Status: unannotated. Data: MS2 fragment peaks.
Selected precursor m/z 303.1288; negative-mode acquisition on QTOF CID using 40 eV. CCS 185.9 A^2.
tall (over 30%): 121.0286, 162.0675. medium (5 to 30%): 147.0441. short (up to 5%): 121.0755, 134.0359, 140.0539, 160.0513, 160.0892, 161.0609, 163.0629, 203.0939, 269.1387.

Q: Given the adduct [M-H]-, what is the neutral mass? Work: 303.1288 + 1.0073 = 304.1361 Da.
Entry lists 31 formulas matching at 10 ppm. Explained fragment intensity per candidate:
C7H22ClFN8S 0.0 ppm, 96%
C15H20N4OS +1.0 ppm, 99%
C13H25N2O2PS -4.5 ppm, 98%
C12H18F2N4O3 +4.5 ppm, 95%
Assigned: C15H20N4OS; ppm error +1.0; rings + double bonds 8.
Going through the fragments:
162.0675 C8H8N3O-, loss of C7H11NS
147.0441 C7H5N3O-, loss of C8H14NS
140.0539 C7H10NS-, loss of C8H9N3O
121.0286 C5H3N3O-, loss of C10H16NS
Pretty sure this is CC(C)Cc1nc(C(=O)Nc2cc(C3CC3C)n[nH]2)cs1 - formula checks out as C15H20N4OS.
